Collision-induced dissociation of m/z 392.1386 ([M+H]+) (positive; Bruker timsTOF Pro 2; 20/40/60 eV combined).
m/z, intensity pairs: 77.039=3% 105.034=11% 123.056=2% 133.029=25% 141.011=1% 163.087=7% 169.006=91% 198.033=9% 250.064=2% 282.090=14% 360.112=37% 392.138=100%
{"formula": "C19H22ClN3O4", "groups": "carboxylic acid, methoxy, tertiary amine, benzene ring, piperidine, aryl chloride", "smiles": "COC1(c2nc(C3CC3)no2)CCN(Cc2cccc(C(=O)O)c2Cl)CC1"}
